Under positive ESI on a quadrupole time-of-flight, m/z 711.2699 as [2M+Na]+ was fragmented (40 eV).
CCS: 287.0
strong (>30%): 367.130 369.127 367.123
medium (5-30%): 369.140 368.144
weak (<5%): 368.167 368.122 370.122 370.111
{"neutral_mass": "344.1404", "formula": "C18H21ClN4O"}
